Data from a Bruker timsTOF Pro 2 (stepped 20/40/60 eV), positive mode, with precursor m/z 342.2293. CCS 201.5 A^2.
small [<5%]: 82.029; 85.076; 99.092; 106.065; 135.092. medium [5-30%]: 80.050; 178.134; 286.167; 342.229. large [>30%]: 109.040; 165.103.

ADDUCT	[M+H]+
NEUTRAL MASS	341.2216
PRECURSOR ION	C19H28N5O+
FRAGMENTS	286.167 C15H20N5O+; 165.103 C9H13N2O+; 109.040 C5H5N2O+
NEUTRAL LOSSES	C4H8 (butene) to 286.167
FORMULA	C19H27N5O
RDBE	9
GROUPS	amide; tertiary amine; pyridine; piperazine; pyrazole
SMILES	Cc1c(C(=O)N2CCN(Cc3ccncc3)CC2)cnn1C(C)(C)C
